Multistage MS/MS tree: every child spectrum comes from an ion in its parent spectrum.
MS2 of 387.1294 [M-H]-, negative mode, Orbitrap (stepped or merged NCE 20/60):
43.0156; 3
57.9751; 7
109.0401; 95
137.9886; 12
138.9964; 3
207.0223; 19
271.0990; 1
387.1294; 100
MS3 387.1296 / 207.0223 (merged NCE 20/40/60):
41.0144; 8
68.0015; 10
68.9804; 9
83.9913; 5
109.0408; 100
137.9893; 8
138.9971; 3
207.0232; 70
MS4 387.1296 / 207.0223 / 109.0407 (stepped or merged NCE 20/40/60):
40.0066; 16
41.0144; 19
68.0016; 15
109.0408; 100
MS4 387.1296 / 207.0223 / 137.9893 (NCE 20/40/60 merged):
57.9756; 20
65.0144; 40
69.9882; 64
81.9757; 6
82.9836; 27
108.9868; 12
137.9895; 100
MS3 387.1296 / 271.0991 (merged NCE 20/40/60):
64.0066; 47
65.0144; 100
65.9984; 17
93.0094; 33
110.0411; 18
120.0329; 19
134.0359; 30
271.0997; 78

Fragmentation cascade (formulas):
C19H20FN4O2S-, minus C10H13FN2 gives C9H7N2O2S-, minus C4H2OS gives C5H5N2O-
C19H20FN4O2S-, minus C10H13FN2 gives C9H7N2O2S-, minus C4H5O gives C5H2N2OS-
Molecular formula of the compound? C19H21FN4O2S
Best-matching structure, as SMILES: O=C(Nc1nc(CC(=O)N2CCN(c3ccc(F)cc3)CC2)cs1)C1CC1
